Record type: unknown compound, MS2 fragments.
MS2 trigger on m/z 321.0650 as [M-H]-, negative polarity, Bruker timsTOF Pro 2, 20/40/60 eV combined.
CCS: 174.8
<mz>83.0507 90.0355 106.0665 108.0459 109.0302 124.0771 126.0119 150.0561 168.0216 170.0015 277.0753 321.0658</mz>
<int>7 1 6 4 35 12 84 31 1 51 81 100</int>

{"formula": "C15H15ClN2O4", "smiles": "Cc1noc(C)c1CCC(=O)Nc1cc(Cl)ccc1C(=O)O"}
